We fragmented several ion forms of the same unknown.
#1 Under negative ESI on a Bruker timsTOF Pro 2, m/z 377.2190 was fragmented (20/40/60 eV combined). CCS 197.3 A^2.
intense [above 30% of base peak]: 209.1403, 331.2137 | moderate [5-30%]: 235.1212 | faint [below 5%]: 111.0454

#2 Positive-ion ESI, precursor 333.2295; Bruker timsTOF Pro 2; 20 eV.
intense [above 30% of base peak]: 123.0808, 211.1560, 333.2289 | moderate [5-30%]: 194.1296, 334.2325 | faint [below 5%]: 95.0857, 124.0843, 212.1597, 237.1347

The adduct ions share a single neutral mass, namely 332.2208 from 377.2190 as [M+HCOO]-; 332.2222 from 333.2295 as [M+H]+.
1. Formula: C18H28N4O2
2. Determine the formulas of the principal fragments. from the [M+H]+ precursor, 211.1560 C10H19N4O+; 194.1296 C10H16N3O+; 123.0808 C8H11O+
3. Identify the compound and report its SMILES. Cn1c(CC2CCCCC2NC(=O)C=C2CCCCC2)n[nH]c1=O
